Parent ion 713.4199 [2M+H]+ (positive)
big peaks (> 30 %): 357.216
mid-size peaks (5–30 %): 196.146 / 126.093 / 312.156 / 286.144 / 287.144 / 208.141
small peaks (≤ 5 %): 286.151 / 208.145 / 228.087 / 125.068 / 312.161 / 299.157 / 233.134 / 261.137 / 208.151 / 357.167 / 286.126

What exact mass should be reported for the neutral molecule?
356.2073
What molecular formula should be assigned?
C17H24N8O
Unsaturation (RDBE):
10
What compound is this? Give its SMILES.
CCN1CCOC(CNc2ncnc3c2cnn3C)C1c1cncn1C
MS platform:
Bruker timsTOF Pro 2
Energy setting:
40 eV
CCS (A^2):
255.3
